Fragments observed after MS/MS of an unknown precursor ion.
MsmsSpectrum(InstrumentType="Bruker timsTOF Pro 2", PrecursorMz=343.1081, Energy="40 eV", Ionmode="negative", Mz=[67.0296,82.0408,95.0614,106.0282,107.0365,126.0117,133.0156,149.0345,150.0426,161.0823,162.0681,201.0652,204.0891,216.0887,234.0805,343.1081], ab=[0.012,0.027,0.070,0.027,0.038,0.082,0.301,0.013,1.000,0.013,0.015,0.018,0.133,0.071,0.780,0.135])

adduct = [M-H]-
formula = C16H17ClN6O
smiles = O=c1nc(NC2CCN(c3ccc(Cl)cc3)CC2)[nH]c2[nH]ncc12
